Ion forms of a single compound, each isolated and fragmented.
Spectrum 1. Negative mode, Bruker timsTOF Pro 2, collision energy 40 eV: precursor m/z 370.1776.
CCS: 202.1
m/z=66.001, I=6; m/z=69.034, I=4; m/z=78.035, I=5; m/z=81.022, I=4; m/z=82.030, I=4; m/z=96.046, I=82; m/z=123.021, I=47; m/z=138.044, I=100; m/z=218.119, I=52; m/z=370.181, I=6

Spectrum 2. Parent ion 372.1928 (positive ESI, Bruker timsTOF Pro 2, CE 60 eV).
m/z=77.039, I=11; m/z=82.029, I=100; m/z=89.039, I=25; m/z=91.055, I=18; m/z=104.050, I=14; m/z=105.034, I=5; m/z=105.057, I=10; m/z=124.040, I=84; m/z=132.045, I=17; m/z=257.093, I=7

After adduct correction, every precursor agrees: 371.1849 from 370.1776 as [M-H]-; 371.1855 from 372.1928 as [M+H]+.
formula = C20H25N3O4
fragments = from the [M-H]- precursor, 218.119 C13H16NO2-, 138.044 C6H6N2O2-, 123.021 C5H3N2O2-, 96.046 C5H6NO-, 78.035 C5H4N-
smiles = c1(C(=O)N2CC(C)OC(C)C2)ccc(CNC(=O)c2c(C)noc2C)cc1
